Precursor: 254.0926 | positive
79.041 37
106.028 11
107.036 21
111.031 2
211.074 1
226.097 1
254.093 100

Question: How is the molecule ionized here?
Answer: [M+H]+
Question: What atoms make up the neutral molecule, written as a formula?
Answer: C14H11N3O2
Question: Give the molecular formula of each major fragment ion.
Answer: 79.041 C5H5N+
Question: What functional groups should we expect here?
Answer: methoxy; benzene ring; pyridine
Question: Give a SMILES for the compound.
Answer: COc1ccccc1-c1noc(-c2ccncc2)n1
Question: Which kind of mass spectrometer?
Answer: Orbitrap ID-X
Question: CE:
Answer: 20% (normalized)
